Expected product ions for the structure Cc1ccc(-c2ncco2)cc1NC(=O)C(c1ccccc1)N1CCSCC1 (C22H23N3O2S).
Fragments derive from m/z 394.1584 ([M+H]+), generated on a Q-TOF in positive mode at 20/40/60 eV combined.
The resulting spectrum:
Strong, above 30% of base peak	185.0717, 192.0849, 213.0665, 394.1594
Medium, 5-30%	91.0549, 130.0657, 136.0223, 158.0606, 164.0536, 194.0845, 263.1181, 291.1130
Weak, below 5%	103.0547, 104.0531, 157.0768, 173.0718, 247.0876, 261.1024
Collision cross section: 200.1
